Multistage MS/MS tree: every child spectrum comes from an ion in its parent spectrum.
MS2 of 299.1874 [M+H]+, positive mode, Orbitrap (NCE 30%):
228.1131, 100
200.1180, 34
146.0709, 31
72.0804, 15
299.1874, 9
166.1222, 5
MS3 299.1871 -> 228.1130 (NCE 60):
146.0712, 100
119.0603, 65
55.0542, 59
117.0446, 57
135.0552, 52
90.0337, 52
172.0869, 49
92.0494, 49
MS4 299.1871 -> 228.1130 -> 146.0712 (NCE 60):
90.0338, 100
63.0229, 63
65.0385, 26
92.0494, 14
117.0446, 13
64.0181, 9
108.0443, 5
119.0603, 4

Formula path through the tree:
C17H23N4O+ -(C4H9N)-> C13H14N3O+ -(C5H6O)-> C8H8N3+
{"formula": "C17H22N4O", "smiles": "Cc1ccc(C#N)c(N2CCC(C(=O)N3CCCC3)CC2)n1"}
